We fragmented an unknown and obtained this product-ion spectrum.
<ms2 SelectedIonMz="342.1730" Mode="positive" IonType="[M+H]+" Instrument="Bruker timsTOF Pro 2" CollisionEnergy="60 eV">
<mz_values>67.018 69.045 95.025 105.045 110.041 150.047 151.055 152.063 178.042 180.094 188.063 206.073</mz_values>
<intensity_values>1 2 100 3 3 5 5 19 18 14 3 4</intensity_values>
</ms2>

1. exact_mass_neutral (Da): 341.1652
2. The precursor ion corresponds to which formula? C18H21FN5O+
3. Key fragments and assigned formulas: 206.073 C10H9FN3O+; 188.063 C10H7FN3+; 180.094 C9H11FN3+; 178.042 C8H5FN3O+; 152.063 C7H7FN3+; 150.047 C7H5FN3+; 95.025 C4H3N2O+
4. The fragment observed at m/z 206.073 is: C10H9FN3O+
5. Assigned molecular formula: C18H20FN5O
6. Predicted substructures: amide; benzene ring; imidazole; pyrazole; aryl fluoride
7. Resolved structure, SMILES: CCn1c(NC(=O)c2ccnn2C2CCCC2)nc2ccc(F)cc21
